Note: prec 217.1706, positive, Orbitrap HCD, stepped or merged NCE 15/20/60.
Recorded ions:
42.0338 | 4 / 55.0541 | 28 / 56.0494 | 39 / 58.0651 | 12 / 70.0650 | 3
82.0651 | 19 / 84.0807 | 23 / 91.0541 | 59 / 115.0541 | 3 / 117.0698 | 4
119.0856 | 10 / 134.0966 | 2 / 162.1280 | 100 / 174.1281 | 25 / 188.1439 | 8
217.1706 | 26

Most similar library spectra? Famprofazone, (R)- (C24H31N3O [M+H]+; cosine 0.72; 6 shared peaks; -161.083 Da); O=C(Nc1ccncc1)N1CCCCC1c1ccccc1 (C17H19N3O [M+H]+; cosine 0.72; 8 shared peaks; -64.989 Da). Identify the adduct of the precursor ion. [M+H]+. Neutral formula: C14H20N2. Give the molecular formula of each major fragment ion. 174.1281 C12H16N+; 162.1280 C11H16N+; 91.0541 C7H7+; 56.0494 C3H6N+; 55.0541 C4H7+. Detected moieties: secondary amine, benzene ring, piperidine. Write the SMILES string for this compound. C1CNCCC1NC1CC1c1ccccc1. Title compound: GSK-LSD1.
